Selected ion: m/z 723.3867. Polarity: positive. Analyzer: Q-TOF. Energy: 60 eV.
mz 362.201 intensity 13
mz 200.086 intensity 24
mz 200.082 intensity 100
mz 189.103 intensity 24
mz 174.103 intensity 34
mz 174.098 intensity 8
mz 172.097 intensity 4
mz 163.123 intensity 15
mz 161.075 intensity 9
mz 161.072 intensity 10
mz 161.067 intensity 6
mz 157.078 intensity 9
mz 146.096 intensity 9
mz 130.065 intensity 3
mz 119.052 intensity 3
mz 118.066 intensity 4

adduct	[2M+H]+
formula	C21H23N5O
fragments	200.082 C11H10N3O+, 189.103 C11H13N2O+, 174.103 C10H12N3+, 163.123 C10H15N2+, 161.072 C9H9N2O+, 157.078 C10H9N2+, 146.096 C10H12N+, 118.066 C8H8N+
smiles	Cc1c(NC(=O)N2CCC(Nc3ccccc3)C2)cnn1-c1ccccc1
name	N-(5-methyl-1-phenyl-1H-pyrazol-4-yl)-3-(phenylamino)pyrrolidine-1-carboxamide
